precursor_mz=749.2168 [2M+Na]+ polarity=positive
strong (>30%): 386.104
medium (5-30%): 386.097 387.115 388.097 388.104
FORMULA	C18H19ClFN3O2
PRECURSOR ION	C36H38Cl2F2N6NaO4+
RDBE	10
INSTRUMENT	Bruker timsTOF Pro 2
COLLISION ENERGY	40 eV
CCS	267.2
